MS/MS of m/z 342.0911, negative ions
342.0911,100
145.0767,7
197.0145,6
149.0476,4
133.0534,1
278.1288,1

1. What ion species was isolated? [M-H]-
2. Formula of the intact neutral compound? C17H17N3O3S
3. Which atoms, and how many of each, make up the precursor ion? C17H16N3O3S-
4. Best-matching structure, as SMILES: CC(=O)Nc1ccc(S(=O)(=O)n2cnc3cc(C)c(C)cc32)cc1
5. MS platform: Orbitrap ID-X
6. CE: NCE 20
